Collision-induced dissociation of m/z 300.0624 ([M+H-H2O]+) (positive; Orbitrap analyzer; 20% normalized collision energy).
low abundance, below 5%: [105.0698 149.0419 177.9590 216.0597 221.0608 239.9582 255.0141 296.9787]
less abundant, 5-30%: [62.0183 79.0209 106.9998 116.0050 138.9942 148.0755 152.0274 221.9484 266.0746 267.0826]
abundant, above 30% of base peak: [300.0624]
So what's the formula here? C15H15N3OS2. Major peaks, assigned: 152.0274 C6H6N3S+; 149.0419 C9H9S+. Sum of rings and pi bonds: 10. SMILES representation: OC(CNc1nc2cnccc2s1)(c1cccs1)C1CC1.
